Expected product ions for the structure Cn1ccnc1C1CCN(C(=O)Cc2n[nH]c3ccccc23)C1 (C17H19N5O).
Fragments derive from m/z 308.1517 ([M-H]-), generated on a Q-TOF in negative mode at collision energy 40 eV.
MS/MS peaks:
dominant, 30-100%:
131.061 [C8H7N2-]
intermediate, 5-30%:
171.054 [C10H7N2O-] 157.040 [C9H5N2O-] 136.088 [C7H10N3-] 129.045 [C8H5N2-] 101.039
minor, 0-5%:
308.149 [C17H18N5O-] 200.082 [C11H10N3O-]
